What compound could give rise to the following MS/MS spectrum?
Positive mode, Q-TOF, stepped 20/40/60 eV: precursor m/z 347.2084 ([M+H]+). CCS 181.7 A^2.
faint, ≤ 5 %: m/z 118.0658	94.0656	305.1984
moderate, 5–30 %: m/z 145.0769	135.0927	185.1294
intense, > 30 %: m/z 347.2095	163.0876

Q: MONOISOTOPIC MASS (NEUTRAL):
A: 346.2005
Q: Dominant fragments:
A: 163.0876 C9H11N2O+; 145.0769 C9H9N2+; 135.0927 C8H11N2+
Q: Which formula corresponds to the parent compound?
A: C18H26N4O3
Q: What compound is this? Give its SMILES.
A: C1CC2OCCN(C(C)=O)C2CN1C(=O)c1cnc(C)nc1C(C)C
Q: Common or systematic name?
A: 1-{6-[2-methyl-4-(propan-2-yl)pyrimidine-5-carbonyl]-octahydro-2H-pyrido[4,3-b][1,4]oxazin-4-yl}ethan-1-one
